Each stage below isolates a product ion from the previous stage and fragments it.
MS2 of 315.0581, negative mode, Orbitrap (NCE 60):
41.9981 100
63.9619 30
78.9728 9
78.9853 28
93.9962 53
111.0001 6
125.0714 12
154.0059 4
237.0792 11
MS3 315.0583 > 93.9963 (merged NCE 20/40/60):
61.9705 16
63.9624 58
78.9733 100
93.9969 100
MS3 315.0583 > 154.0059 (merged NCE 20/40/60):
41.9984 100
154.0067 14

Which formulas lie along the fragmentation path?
C13H16ClN2O3S- -(C12H12ClNO)-> CH4NO2S-
C13H16ClN2O3S- -(C6H11NO2S)-> C7H5ClNO-
Anyone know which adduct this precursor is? [M-H]-
Give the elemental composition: C13H17ClN2O3S
Resolved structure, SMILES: CS(=O)(=O)N1CCCC(NC(=O)c2cccc(Cl)c2)C1
